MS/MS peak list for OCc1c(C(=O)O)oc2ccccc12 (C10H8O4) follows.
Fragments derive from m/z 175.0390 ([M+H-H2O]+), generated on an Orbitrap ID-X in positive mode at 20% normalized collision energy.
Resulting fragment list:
1) 91.054:13 = C7H7+
2) 103.054:7 = C8H7+
3) 119.049:7 = C8H7O+
4) 147.044:31 = C9H7O2+
5) 175.039:100 = C10H7O3+
